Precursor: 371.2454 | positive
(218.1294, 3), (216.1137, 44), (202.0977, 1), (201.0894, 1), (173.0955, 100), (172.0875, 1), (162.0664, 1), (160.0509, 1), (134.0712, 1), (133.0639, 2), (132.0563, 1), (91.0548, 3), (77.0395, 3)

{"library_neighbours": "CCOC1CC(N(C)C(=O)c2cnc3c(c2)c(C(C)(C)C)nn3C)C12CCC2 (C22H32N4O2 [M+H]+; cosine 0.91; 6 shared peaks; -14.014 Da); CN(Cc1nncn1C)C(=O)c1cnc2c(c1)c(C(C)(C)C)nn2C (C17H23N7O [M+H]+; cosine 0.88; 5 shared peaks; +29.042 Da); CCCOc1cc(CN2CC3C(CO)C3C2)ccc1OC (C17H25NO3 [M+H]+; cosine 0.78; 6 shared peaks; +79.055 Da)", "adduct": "[M+H]+", "candidate_formulas": "C21H30N4O2 (+3.4 ppm), C17H36ClFN2O3 (-4.7 ppm), C18H34N4O2S (-5.7 ppm), C16H30F4N4O (+6.9 ppm), C15H35FN4O3S (-8.8 ppm); 35 CHNOPSFCl formulas within 10 ppm", "formula": "C21H30N4O2", "fragments": "218.1294 C12H16N3O+, 216.1137 C12H14N3O+, 77.0395 C6H5+", "smiles": "CCOC1CC2(CCN(C(=O)c3cnc4c(c3)c(C(C)(C)C)nn4C)C2)C1", "instrument": "Bruker timsTOF Pro 2", "collision_energy": "60 eV", "ccs": "204.2"}
